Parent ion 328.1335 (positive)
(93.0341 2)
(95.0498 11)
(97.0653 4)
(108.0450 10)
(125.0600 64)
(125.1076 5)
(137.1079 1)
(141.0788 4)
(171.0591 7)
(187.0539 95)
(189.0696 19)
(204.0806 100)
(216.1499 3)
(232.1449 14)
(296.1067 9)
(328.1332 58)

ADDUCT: [M+H]+
CANDIDATE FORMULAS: C14H19ClFN5O (0.0 ppm), C14H21N3O4S (+2.9 ppm), C15H14FN7O (+5.6 ppm), C20H16F3N (+8.4 ppm); 50 CHNOPSFCl formulas within 10 ppm
FORMULA: C14H21N3O4S
PRECURSOR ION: C14H22N3O4S+
SMILES: CCn1nc(C)c(S(=O)(=O)NC(COC)c2ccco2)c1C
INSTRUMENT: Bruker timsTOF Pro 2
COLLISION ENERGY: 20 eV
CCS: 171.5
